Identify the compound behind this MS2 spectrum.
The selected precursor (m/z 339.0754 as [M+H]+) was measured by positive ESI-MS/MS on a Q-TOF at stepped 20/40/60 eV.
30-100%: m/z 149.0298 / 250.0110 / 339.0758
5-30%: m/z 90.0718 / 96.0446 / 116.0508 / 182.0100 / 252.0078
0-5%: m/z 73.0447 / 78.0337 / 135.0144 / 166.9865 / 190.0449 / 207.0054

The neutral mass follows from [M+H]+ as 339.0754 - 1.0073 = 338.0681 Da.
Accurate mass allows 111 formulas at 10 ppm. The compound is C14H15FN4OS2 (+2.9 ppm, 9 rings plus double bonds).
MS2 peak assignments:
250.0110 C10H8N3OS2+, loss of C4H8FN
116.0508 C5H7FNO+, loss of C9H9N3S2
96.0446 C5H6NO+, loss of C9H10FN3S2
90.0718 C4H9FN+, loss of C10H7N3OS2
73.0447 C4H6F+, loss of C10H10N4OS2
Interpreted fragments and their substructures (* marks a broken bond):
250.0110 *C(=O)Nc1nc(-c2ccc(SC)cc2)ns1
116.0508 *C(=O)N1CCC(F)C1
96.0446 *C(=O)N1CCC(*)C1
90.0718 *N1CCC(F)C1
We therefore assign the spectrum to CSc1ccc(-c2nsc(NC(=O)N3CCC(F)C3)n2)cc1, a compound of formula C14H15FN4OS2.
